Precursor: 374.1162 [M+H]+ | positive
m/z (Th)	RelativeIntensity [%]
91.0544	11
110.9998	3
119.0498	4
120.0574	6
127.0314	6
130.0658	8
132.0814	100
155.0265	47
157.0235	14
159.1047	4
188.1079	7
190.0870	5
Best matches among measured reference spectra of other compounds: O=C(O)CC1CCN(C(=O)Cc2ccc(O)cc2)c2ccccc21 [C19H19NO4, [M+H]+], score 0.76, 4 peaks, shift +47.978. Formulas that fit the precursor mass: C10H20F5N3O4S (-1.5 ppm), C20H20ClNO4 (+2.2 ppm), C10H18ClF2N7O4 (+3.3 ppm), C18H16FN3O5 (+4.1 ppm), C18H17ClFN5O (-4.4 ppm); 117 CHNOPSFCl formulas within 10 ppm. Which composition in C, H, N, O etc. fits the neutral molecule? C20H20ClNO4. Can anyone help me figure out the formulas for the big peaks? 190.0870 C11H12NO2+, 188.1079 C12H14NO+, 159.1047 C11H13N+, 155.0265 C8H8ClO+, 132.0814 C9H10N+, 130.0658 C9H8N+, 127.0314 C7H8Cl+, 91.0544 C7H7+. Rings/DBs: 11. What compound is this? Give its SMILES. COC(=O)C1c2ccccc2CCN1C(=O)C(C)Oc1ccccc1Cl. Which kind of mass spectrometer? Bruker timsTOF Pro 2. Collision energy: 40 eV. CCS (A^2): 183.6.
